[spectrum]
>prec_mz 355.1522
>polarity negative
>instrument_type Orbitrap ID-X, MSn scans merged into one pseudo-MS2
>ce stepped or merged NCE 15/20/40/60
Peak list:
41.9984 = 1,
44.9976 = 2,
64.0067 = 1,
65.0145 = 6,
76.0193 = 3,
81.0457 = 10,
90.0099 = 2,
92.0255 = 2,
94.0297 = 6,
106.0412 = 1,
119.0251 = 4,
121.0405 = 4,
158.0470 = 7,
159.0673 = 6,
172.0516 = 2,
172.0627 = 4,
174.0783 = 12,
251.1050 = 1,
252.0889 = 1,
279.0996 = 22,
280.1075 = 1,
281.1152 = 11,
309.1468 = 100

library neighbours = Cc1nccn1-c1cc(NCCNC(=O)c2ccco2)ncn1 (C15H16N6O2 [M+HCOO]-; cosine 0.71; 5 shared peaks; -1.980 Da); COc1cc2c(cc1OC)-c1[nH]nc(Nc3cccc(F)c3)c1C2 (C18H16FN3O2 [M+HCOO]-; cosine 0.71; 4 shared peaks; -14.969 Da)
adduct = [M+HCOO]-
formula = C16H18N6O
smiles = c1(C)nccn1-c1cc(NCc2ccc(OCC)nc2)ncn1
